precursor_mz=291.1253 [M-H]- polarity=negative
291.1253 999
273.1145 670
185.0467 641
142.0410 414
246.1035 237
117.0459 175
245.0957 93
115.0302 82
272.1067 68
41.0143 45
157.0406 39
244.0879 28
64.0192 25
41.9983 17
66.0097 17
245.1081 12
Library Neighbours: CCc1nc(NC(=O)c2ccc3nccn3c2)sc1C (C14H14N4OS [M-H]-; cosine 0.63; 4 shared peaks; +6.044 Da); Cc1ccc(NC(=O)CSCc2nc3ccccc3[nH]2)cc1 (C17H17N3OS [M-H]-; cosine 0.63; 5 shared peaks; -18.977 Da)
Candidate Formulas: C9H18ClFN8 (-0.4 ppm), C17H16N4O (+0.6 ppm), C14H25FOS2 (-1.7 ppm), C6H19ClF2N8O (-4.3 ppm); 10 CHNOPSFCl formulas within 5 ppm
Formula: C17H16N4O
Precursor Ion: C17H15N4O-
Neutral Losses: H2O (water) to 273.1145
Groups: amide, benzene ring
Smiles: c1(-c2ncn[nH]2)ccccc1NC(=O)c1cc(C)cc(C)c1
Instrument: Orbitrap ID-X, MSn scans merged into one pseudo-MS2
Collision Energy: stepped or merged NCE 20/40/45/60
